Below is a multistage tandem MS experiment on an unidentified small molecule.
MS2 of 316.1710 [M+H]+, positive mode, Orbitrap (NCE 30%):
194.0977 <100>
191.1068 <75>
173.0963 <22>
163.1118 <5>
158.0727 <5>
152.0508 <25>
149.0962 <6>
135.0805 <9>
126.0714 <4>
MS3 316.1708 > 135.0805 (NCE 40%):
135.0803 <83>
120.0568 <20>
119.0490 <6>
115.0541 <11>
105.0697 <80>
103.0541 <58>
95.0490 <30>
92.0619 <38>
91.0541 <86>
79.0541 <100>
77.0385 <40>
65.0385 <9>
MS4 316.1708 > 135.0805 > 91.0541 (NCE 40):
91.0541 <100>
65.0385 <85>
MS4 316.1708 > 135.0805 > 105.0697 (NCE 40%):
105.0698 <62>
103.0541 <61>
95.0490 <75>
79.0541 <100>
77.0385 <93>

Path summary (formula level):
C19H23FNO2+ -(C10H12FNO)-> C9H11O+ -(C2H4O)-> C7H7+
C19H23FNO2+ -(C10H12FNO)-> C9H11O+ -(CH2O)-> C8H9+
formula: C19H22FNO2
smiles: c1c(OC)ccc(CCCC(=O)Nc2cccc(F)c2C)c1C
